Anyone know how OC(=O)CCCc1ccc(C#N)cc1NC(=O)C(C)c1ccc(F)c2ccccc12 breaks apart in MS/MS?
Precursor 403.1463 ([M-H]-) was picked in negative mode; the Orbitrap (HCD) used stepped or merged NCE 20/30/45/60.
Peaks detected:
≤ 5 % at m/z 59.0134 [C2H3O2-] / 130.0533 [C8H6N2-] / 169.0407 [C10H5N2O-] / 171.0613 [C12H8F-].
5–30 % at m/z 71.0134 [C3H3O2-] / 141.0456 [C9H5N2-] / 143.0611 [C9H7N2-] / 157.0404 [C9H5N2O-] / 173.0768 [C12H10F-] / 185.0715 [C11H9N2O-] / 203.0821 [C11H11N2O2-].
> 30 % at m/z 131.0611 [C8H7N2-] / 159.0924 [C10H11N2-] / 403.1449 [C24H20FN2O3-].
